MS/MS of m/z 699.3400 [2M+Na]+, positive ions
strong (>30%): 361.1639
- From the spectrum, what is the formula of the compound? C19H22N4O2
- Major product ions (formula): 361.1639 C19H22N4NaO2+
- Instrument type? Bruker timsTOF Pro 2
- CE: 20/40/60 eV combined
- Collision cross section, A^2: 268.4
